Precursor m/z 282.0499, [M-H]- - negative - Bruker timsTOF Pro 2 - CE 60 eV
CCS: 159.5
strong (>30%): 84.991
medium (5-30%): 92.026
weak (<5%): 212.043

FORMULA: C12H8F3N3O2
FRAGMENTS: 84.991 CF3O-
SMILES: c1cc(C(=O)Nc2ncccn2)ccc1OC(F)(F)F
